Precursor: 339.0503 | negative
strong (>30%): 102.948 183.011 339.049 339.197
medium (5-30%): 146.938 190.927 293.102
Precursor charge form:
[M-H]-
Candidate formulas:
C18H12O7 (-2.1 ppm), C14H8F4N4O2 (-2.2 ppm), C11H14F6O3S (+2.3 ppm), C9H14FN4O7P (-2.5 ppm), C14H9ClN8O (-3.6 ppm); 62 CHNOPSFCl formulas within 5 ppm
Which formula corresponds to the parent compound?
C18H12O7
Instrument:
Orbitrap ID-X
Energy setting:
stepped or merged NCE 20/60
